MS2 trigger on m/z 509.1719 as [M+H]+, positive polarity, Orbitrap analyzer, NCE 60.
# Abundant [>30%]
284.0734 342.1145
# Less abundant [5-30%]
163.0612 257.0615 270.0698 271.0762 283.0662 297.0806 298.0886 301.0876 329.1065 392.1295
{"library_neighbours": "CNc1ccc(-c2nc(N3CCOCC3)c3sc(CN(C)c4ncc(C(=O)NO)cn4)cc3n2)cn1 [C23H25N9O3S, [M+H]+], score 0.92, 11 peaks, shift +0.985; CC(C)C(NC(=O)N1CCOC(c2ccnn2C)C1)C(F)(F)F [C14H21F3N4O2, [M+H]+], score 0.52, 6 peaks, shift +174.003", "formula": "C23H24N8O4S", "precursor_ion": "C23H25N8O4S+", "fragments": "342.1145 C15H16N7OS+, 283.0662 C14H11N4OS+, 163.0612 C7H7N4O+", "class": "Organoheterocyclic compounds > Diazines > Pyrimidines and pyrimidine derivatives", "smiles": "COc1ccc(-c2nc(N3CCOCC3)c3sc(CN(C)c4ncc(C(=O)NO)cn4)cc3n2)cn1"}
